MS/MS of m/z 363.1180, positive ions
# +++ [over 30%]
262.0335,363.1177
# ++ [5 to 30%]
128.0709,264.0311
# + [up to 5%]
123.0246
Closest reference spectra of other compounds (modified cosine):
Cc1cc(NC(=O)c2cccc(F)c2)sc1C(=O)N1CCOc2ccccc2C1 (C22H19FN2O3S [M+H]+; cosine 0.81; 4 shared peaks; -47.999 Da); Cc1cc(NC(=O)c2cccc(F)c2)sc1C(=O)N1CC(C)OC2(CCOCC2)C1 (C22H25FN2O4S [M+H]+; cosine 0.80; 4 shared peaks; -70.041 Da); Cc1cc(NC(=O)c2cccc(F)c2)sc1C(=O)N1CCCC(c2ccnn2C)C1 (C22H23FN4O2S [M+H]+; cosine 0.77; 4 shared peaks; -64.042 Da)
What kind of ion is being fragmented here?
[M+H]+
Neutral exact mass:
362.1100
What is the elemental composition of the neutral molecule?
C18H19FN2O3S
Note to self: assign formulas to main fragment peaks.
262.0335 C13H9FNO2S+; 128.0709 C6H10NO2+
Give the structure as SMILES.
Cc1cc(NC(=O)c2cccc(F)c2)sc1C(=O)N1CCOC(C)C1
Exam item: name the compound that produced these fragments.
3-fluoro-N-[4-methyl-5-(2-methylmorpholine-4-carbonyl)thiophen-2-yl]benzamide
Instrument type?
Bruker timsTOF Pro 2
Energy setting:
20 eV
Collision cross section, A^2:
188.8
